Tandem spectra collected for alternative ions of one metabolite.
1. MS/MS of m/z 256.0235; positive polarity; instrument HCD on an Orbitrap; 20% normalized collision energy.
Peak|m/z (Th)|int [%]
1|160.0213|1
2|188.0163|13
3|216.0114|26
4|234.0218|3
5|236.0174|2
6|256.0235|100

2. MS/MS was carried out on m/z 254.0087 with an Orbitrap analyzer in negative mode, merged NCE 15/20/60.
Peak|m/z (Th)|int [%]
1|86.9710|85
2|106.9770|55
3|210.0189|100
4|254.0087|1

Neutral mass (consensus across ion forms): 255.0162 from 256.0235 as [M+H]+; 255.0160 from 254.0087 as [M-H]-
Anyone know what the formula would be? C11H7F2NO2S. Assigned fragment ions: from the [M-H]- precursor, 210.0189 C10H6F2NS-. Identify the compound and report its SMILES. O=C(O)c1sc(-c2ccccc2)nc1C(F)F.
